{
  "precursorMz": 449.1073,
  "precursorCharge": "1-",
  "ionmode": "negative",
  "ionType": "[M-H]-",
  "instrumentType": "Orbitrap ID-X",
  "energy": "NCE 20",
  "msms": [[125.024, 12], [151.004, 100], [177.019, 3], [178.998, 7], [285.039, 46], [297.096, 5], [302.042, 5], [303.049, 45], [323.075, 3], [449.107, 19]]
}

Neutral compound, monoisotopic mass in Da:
450.1162
Q: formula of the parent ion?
C21H21O11-
Label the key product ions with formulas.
303.049 C15H11O7-; 302.042 C15H10O7-; 297.096 C14H17O7-; 285.039 C15H9O6-; 178.998 C8H3O5-; 177.019 C9H5O4-; 151.004 C7H3O4-; 125.024 C6H5O3-
m/z 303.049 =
C15H11O7-
Which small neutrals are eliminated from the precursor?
C6H10O4 (an anhydro-deoxyhexose) to 303.049
Which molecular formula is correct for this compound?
C21H22O11
Note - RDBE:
11
Predicted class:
Flavonoid glycosides
Anyone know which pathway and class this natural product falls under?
Shikimates and Phenylpropanoids / Flavonoids
Can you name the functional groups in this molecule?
ketone; phenol; alcohol; glycoside; benzene ring
Output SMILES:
CC1OC(OC2C(=O)c3c(O)cc(O)cc3OC2c2ccc(O)c(O)c2)C(O)C(O)C1O
Structure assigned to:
Astilbin
Known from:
Smilax glabra, Vitis vinifera and others
